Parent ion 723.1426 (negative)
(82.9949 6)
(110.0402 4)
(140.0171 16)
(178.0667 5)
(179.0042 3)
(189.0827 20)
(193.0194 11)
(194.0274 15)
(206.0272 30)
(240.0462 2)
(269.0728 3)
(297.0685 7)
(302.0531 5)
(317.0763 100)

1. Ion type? [2M-H]-
2. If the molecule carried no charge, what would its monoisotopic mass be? 362.0737
3. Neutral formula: C17H15FN2O4S
4. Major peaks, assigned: 317.0763 C16H14FN2O2S-; 140.0171 C6H6NOS-
5. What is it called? 5-{[1-(2-fluorophenyl)-2-oxopyrrolidin-3-yl](methyl)carbamoyl}thiophene-2-carboxylic acid
6. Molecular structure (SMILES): c1cccc(N2CCC(N(C)C(=O)c3ccc(C(=O)O)s3)C2=O)c1F
7. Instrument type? Bruker timsTOF Pro 2
8. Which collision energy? 60 eV
9. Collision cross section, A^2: 247.5
